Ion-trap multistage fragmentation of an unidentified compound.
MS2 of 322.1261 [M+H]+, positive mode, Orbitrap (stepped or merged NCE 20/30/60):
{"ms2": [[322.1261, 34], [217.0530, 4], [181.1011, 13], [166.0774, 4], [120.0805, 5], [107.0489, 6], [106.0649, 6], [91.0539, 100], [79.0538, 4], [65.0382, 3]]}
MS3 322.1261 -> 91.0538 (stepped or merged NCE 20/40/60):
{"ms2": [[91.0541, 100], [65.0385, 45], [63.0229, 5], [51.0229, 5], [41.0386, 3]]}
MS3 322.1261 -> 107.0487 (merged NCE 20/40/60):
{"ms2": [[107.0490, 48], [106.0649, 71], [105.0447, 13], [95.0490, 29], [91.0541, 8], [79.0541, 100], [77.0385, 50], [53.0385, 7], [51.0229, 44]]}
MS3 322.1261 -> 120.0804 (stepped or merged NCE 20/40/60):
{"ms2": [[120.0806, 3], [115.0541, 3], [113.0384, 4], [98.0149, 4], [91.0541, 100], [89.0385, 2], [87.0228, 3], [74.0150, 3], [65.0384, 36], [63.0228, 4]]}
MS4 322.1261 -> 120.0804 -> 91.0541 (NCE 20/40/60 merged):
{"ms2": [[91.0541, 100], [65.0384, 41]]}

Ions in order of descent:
C20H20NOS+ -(C13H13NOS)-> C7H7+
C20H20NOS+ -(C12H10OS)-> C8H10N+ -(CH3N)-> C7H7+
FORMULA	C20H19NOS
SMILES	O=C(Cc1cccs1)N(Cc1ccccc1)Cc1ccccc1
